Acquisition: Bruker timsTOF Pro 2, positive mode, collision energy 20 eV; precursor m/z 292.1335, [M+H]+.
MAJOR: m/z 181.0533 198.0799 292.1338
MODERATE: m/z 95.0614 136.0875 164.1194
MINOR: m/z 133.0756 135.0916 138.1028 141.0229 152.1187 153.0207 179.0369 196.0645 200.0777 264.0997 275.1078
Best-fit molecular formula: C14H18ClN5. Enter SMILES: Cc1c[nH]nc1CNC1CCN(c2ncccc2Cl)C1.
